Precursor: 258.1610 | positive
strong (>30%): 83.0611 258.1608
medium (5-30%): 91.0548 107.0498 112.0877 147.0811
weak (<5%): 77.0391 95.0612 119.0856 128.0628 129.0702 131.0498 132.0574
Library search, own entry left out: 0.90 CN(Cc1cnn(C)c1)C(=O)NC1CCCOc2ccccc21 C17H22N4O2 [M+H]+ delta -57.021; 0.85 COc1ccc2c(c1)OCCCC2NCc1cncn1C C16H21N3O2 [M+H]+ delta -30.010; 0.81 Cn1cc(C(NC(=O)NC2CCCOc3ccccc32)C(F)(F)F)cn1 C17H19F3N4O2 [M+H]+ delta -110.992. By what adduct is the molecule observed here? [M+H]+. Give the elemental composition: C15H19N3O. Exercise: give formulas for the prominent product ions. 147.0811 C10H11O+; 119.0856 C9H11+; 112.0877 C5H10N3+; 107.0498 C7H7O+; 95.0612 C5H7N2+; 91.0548 C7H7+; 83.0611 C4H7N2+. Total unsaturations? 8. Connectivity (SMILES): Cn1cncc1CNC1CCCOc2ccccc21. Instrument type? Bruker timsTOF Pro 2. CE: 20/40/60 eV combined.
